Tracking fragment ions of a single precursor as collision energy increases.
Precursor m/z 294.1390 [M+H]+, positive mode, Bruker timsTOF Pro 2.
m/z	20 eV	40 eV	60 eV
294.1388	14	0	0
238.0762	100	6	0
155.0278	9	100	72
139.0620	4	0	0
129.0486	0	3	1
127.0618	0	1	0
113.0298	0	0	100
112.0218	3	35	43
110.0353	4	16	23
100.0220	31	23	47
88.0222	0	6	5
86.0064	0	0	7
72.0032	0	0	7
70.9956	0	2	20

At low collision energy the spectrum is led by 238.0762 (C9H12N5OS+); at high energy, 113.0298 (C5H7NS+) takes over.
What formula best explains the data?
C13H19N5OS
Assigned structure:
Cc1ncc(CNC(=O)Nc2cnn(C(C)(C)C)c2)s1
Compound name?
1-(1-tert-butyl-1H-pyrazol-4-yl)-3-[(2-methyl-1,3-thiazol-5-yl)methyl]urea
